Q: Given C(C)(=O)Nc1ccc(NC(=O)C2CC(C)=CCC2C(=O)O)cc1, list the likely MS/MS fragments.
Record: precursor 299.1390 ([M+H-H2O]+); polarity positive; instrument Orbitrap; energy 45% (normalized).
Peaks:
93.0696:192[C7H9+] 95.0850:999[C7H11+] 107.0599:693[C6H7N2+] 121.0646:243[C8H9O+] 135.0437:164[C8H7O2+] 149.0705:323[C8H9N2O+] 299.1379:592[C17H19N2O3+]
